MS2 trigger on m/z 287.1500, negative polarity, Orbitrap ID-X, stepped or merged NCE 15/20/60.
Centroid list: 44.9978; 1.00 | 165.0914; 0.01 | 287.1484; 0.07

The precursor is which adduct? [M+HCOO]-. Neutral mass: 242.1518. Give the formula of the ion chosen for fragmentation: C14H23O6-. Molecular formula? C13H22O4. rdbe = 3. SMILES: C(=CC1(O)C(C)(C)CC(O)CC1(C)O)C(C)=O.
